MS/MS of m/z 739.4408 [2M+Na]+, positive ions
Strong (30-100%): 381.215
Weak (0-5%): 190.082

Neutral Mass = 358.2256
Formula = C21H30N2O3
Fragments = 381.215 C21H30N2NaO3+
Instrument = Bruker timsTOF Pro 2
Collision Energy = 60 eV
Ccs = 266.5
